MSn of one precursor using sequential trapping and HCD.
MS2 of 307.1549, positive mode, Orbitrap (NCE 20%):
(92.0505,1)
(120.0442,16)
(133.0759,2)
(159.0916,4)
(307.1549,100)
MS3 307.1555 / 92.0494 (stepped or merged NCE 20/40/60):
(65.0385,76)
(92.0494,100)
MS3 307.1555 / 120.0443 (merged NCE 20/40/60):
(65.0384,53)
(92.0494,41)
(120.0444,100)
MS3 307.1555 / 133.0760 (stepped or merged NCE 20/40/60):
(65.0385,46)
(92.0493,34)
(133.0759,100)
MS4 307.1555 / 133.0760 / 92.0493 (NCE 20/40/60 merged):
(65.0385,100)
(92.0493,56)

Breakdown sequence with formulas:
C18H19N4O+, minus C12H13N3O gives C6H6N+
C18H19N4O+, minus C11H13N3 gives C7H6NO+
C18H19N4O+, minus C10H10N2O gives C8H9N2+, minus C2H3N gives C6H6N+
adduct: [M+H]+
formula: C18H18N4O
smiles: Cc1nc2ccccc2n1C1CN(C(=O)Cc2cccnc2)C1
